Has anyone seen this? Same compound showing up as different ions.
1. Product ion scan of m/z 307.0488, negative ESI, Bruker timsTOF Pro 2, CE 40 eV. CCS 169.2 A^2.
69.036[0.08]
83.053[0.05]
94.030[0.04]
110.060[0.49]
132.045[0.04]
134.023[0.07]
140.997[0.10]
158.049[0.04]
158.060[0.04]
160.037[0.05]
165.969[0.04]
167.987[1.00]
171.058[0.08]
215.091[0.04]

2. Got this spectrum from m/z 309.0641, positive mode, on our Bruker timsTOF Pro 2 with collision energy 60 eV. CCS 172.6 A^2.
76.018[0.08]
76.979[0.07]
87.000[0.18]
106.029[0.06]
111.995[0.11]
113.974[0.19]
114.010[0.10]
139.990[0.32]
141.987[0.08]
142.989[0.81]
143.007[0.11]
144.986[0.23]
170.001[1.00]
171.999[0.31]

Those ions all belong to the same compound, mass 308.0561 from 307.0488 as [M-H]-; 308.0568 from 309.0641 as [M+H]+.
FORMULA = C14H13ClN2O4
FRAGMENTS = from the [M+H]+ precursor, 170.001 C7H5ClNO2+, 142.989 C6H4ClO2+, 139.990 C6H3ClNO+, 114.010 C5H5ClN+, 111.995 C5H3ClN+
SMILES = Cc1noc(C)c1CC(=O)Nc1cc2c(cc1Cl)OCO2
